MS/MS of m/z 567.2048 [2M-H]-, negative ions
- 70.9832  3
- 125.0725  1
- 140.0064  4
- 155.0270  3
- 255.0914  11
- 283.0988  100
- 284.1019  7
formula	C10H16N6O2S
smiles	CNC(=O)CN1CCN(C(=O)Nc2cnns2)CC1
instrument	Bruker timsTOF Pro 2
collision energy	stepped 20/40/60 eV
ccs	230.6
